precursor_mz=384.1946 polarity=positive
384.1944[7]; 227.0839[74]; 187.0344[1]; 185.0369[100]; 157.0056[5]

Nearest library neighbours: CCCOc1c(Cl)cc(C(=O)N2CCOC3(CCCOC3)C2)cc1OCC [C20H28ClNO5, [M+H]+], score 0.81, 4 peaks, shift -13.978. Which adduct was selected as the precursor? [M+H]+. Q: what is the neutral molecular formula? C20H30ClNO4. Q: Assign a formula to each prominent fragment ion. 227.0839 C12H16ClO2+; 185.0369 C9H10ClO2+. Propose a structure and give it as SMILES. CCCOc1c(Cl)cc(CN2CCOC3(CCOCC3)C2)cc1OCC. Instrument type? Bruker timsTOF Pro 2. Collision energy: 20 eV. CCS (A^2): 198.8.
